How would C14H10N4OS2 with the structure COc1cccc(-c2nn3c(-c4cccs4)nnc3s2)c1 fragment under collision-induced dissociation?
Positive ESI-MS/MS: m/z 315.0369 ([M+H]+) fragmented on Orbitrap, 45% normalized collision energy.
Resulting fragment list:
95.0487 999 C6H7O+
110.0055 894
147.0549 591
151.0207 464
148.0629 358
